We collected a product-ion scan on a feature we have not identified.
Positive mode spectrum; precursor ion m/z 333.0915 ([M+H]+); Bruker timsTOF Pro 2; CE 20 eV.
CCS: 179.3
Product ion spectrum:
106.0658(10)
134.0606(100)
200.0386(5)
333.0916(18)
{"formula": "C16H16N2O4S", "smiles": "CNC(=O)c1ccc(S(=O)(=O)N2CCOc3ccccc32)cc1"}
